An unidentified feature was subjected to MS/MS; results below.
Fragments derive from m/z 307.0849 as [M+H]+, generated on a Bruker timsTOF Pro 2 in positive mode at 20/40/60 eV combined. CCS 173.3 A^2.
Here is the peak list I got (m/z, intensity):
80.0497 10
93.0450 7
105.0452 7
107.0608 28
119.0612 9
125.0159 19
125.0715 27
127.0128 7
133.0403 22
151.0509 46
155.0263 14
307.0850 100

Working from [M+H]+: M = 307.0849 - 1.0073 = 306.0776 Da.
67 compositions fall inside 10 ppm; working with C15H15ClN2O3 (+1.6 ppm; RDBE 9).
Key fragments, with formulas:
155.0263 C8H8ClO+, loss of C7H8N2O2
151.0509 C7H7N2O2+, loss of C8H9ClO
133.0403 C7H5N2O+, loss of C8H11ClO2
125.0715 C6H9N2O+, loss of C9H7ClO2
125.0159 C7H6Cl+, loss of C8H10N2O3; chlorobenzyl
107.0608 C6H7N2+, loss of C9H9ClO3
80.0497 C5H6N+, loss of C10H10ClNO3
Final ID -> COc1cccc(Cl)c1CC(=O)Nc1c[nH]c(=O)c(C)c1 | C15H15ClN2O3
